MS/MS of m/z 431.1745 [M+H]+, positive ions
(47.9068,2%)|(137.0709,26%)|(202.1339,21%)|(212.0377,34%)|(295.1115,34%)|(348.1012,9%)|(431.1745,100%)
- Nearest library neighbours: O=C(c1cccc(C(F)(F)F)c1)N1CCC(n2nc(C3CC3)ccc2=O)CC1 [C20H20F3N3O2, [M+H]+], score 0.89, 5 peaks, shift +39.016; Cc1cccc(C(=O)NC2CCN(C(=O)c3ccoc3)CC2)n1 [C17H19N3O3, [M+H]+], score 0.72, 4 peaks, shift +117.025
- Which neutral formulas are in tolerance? C13H22N10O7 (-0.2 ppm), C21H26N4O4S (-0.6 ppm), C18H24F6N2O3 (-4.4 ppm), C21H23FN4O5 (+4.6 ppm), C11H27FN10O3S2 (-4.8 ppm); 95 CHNOPSFCl formulas within 5 ppm
- MolecularFormula: C21H26N4O4S
- Ion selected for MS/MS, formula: C21H27N4O4S+
- What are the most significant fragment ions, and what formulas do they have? 295.1115 C14H19N2O3S+; 212.0377 C9H10NO3S+; 137.0709 C7H9N2O+
- Identify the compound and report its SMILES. CN(C)S(=O)(=O)c1ccc(C(=O)N2CCC(n3nc(C4CC4)ccc3=O)CC2)cc1
- Instrument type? Orbitrap ID-X
- CE: 20% (normalized)
